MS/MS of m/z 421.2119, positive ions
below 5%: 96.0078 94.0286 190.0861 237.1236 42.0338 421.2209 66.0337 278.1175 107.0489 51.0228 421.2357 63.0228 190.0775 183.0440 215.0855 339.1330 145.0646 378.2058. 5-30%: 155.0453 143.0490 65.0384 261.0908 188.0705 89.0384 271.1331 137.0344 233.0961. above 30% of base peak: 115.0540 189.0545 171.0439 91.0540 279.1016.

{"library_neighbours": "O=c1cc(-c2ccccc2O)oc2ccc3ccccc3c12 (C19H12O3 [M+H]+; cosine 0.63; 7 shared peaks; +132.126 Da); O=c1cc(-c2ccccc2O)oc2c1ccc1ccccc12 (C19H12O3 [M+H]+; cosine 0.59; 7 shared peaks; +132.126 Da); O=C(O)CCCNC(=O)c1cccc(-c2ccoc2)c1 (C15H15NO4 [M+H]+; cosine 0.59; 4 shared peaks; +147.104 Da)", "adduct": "[M+H]+", "formula": "C25H28N2O4", "precursor_ion": "C25H29N2O4+", "groups": "ester; urea; benzene ring", "smiles": "CC1=C(C(=O)OC2CCCC2C)C(c2ccccc2OCc2ccccc2)NC(=O)N1", "name": "2-methylcyclopentyl 4-[2-(benzyloxy)phenyl]-6-methyl-2-oxo-1,2,3,4-tetrahydropyrimidine-5-carboxylate", "instrument": "Orbitrap ID-X, MSn scans merged into one pseudo-MS2", "collision_energy": "NCE 15/20/40/60 merged"}
